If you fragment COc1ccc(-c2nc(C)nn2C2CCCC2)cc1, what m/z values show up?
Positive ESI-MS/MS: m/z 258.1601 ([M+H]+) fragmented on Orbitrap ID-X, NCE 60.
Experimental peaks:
# mass/charge	RelativeIntensity [%]	ion
147.0788	100	C8H9N3+
175.0739	85	C9H9N3O+
190.0973	72	C10H12N3O+
134.0597	19
149.0706	16
122.0597	10
134.0474	8
95.0488	6	C6H7O+
42.0337	6
57.0445	5
106.0522	3	C6H6N2+
125.0594	2
69.0696	2	C5H9+
